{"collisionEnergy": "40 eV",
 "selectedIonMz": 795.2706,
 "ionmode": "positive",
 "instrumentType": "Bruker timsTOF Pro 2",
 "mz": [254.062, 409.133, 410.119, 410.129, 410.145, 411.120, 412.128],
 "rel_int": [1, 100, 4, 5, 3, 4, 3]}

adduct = [2M+Na]+
neutral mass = 386.1413
formula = C19H22N4O3S
precursor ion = C38H44N8NaO6S2+
groups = ester, amide, thioether, benzene ring, pyrimidine
smiles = CCOC(=O)c1cnc(SC(C)C(=O)N2CCc3ccccc3C2)nc1N
